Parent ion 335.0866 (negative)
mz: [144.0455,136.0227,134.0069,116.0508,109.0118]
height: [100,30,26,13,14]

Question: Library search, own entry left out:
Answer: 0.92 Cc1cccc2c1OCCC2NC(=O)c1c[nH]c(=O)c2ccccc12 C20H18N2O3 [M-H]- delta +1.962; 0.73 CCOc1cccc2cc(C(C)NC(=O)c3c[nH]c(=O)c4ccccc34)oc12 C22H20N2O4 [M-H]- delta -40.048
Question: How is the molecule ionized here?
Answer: [M-H]-
Question: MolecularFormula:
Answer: C19H16N2O2S
Question: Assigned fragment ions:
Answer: 144.0455 C9H6NO-, 136.0227 C7H6NS-, 134.0069 C7H4NS-, 116.0508 C8H6N-, 109.0118 C6H5S-
Question: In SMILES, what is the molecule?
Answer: O=C(NC1CCSc2ccccc21)c1cc2ccccc2c(=O)[nH]1
Question: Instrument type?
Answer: Bruker timsTOF Pro 2
Question: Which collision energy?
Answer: 60 eV
Question: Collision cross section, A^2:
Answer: 184.1
